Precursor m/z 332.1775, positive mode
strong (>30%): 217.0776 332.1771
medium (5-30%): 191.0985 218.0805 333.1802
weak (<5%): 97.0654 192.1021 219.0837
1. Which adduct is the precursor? [M+H]+
2. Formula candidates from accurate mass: C18H22FN3O2 (+1.9 ppm), C8H20F3N9O2 (+3.1 ppm), C11H19F2N9O (+6.5 ppm), C14H28ClF2NO3 (-7.1 ppm), C15H26FN3O2S (-8.3 ppm); 37 CHNOPSFCl formulas within 10 ppm
3. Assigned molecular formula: C18H22FN3O2
4. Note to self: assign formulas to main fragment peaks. 217.0776 C12H10FN2O+, 191.0985 C11H12FN2+
5. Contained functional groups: amide, benzene ring, pyrazole, aryl fluoride
6. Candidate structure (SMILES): Cc1nn(-c2ccc(F)cc2)c(C)c1C(=O)NCC1CCCOC1
7. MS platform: Bruker timsTOF Pro 2
8. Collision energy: 20 eV
9. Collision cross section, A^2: 183.3
